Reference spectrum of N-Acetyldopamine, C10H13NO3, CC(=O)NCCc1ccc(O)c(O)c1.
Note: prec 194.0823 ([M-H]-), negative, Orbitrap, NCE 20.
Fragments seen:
58.029 5 C2H4NO-
122.037 4 C7H6O2-
123.045 37 C7H7O2-
135.045 4 C8H7O2-
194.082 100 C10H12NO3-
